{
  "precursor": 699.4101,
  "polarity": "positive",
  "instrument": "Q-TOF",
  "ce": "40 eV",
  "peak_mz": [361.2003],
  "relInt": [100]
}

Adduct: [2M+Na]+
Formula: C20H26N4O
Fragments: 361.2003 C20H26N4NaO+
